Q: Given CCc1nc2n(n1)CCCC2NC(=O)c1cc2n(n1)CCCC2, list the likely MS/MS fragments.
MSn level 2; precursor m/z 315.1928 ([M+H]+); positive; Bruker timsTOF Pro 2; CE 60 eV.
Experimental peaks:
strong (>30%): 149.072
medium (5-30%): 150.104 77.040
weak (<5%): 91.055 79.019
